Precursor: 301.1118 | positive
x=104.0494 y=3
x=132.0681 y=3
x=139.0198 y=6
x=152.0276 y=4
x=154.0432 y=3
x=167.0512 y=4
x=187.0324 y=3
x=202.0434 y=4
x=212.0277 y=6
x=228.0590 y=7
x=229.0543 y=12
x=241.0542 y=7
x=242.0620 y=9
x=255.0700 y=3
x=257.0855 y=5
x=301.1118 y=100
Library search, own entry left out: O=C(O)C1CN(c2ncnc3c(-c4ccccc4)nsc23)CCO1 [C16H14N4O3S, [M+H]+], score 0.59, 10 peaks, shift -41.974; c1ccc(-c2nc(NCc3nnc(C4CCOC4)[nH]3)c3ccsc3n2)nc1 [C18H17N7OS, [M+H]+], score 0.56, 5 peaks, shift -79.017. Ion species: [M+H]+. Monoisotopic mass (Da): 300.1045. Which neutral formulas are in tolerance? C15H16N4OS (+0.1 ppm), C9H19Cl2FN6 (+4.3 ppm), C10H11F3N8 (-4.5 ppm); 19 CHNOPSFCl formulas within 5 ppm. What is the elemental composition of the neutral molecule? C15H16N4OS. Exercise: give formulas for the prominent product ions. 257.0855 C13H13N4S+, 241.0542 C12H9N4S+, 229.0543 C11H9N4S+, 212.0277 C11H6N3S+. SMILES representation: CCN(CCO)c1ncnc2c(-c3ccccc3)nsc12. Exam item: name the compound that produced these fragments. 2-[ethyl({3-phenyl-[1,2]thiazolo[4,5-d]pyrimidin-7-yl})amino]ethan-1-ol. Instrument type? Orbitrap ID-X, MSn scans merged into one pseudo-MS2. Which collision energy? merged NCE 20/40/60.
